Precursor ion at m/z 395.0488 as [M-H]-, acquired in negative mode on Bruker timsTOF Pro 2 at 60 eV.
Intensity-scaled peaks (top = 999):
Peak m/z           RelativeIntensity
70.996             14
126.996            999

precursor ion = C17H16ClN2O5S-
fragments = 126.996 C6H4ClO-
formula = C17H17ClN2O5S
smiles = Cc1nc(COc2ccc(Cl)cc2)sc1C(=O)N1CCOC(C(=O)O)C1
name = 4-{2-[(4-chlorophenoxy)methyl]-4-methyl-1,3-thiazole-5-carbonyl}morpholine-2-carboxylic acid
